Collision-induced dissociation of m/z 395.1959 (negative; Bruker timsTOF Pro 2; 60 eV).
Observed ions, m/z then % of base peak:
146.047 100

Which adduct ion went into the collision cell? [M-H]-. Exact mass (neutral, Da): 396.2022. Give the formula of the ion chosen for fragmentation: C19H23N8O2-. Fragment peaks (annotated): 146.047 C6H4N5-. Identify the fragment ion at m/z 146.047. C6H4N5-. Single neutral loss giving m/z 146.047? C13H19N3O2. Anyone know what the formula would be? C19H24N8O2. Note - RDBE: 12. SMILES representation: CCNc1cnc(-c2noc(C3CCc4nnn(C5CCOCC5)c4C3)n2)cn1.
